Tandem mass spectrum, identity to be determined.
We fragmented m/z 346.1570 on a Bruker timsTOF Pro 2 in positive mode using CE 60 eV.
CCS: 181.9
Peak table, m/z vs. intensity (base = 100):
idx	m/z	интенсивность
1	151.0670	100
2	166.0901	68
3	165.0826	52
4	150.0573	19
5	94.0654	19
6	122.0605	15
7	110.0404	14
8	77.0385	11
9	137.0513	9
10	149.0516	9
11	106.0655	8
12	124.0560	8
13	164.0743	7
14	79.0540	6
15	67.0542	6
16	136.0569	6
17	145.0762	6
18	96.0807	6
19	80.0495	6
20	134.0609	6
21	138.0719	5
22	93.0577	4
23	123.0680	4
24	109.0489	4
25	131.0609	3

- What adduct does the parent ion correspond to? [M+H]+
- So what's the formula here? C18H20FN3O3
- Compound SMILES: CN1CCN(C(=O)c2coc(C3CCOCC3)n2)c2cc(F)ccc21
